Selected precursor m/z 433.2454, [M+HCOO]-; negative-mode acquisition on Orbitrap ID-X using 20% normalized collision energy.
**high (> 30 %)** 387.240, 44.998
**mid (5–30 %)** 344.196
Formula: C21H32N4O3
Smiles: c1(NC(C)=O)cccc(CNC(=O)NCC2(N3CCOCC3)CCCCC2)c1
